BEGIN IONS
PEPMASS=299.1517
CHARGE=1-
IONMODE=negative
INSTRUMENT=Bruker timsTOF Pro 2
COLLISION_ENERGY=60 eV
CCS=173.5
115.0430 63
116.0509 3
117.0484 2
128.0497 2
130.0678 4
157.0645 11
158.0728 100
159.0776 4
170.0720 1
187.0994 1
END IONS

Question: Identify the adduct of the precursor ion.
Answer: [M-H]-
Question: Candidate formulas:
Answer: C16H20N4O2 (+1.2 ppm), C12H25FO7 (+1.8 ppm), C11H21ClN8 (+4.0 ppm), C11H20F4N4O (+5.5 ppm), C12H26ClFN2O3 (-8.7 ppm); 25 CHNOPSFCl formulas within 10 ppm
Question: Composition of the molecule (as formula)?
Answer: C16H20N4O2
Question: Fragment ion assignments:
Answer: 158.0728 C9H8N3-
Question: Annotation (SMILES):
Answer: c1ccc(-c2n[nH]c(CCNC(=O)C3CCC(C)O3)n2)cc1
